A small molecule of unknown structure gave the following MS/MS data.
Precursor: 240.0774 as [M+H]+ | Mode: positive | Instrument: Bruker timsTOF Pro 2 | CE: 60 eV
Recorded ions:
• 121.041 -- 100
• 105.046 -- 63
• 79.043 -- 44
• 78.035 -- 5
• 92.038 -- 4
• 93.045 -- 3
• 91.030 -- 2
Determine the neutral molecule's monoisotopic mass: 239.0695. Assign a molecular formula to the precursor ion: C13H10N3O2+. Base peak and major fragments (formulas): 79.043 C5H5N+; 78.035 C5H4N+. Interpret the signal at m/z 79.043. C5H5N+. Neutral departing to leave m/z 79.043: C8H5N2O2. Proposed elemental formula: C13H9N3O2. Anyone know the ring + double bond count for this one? 11. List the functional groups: phenol; benzene ring; pyridine. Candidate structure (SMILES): Oc1cccc(-c2nc(-c3ccncc3)no2)c1.
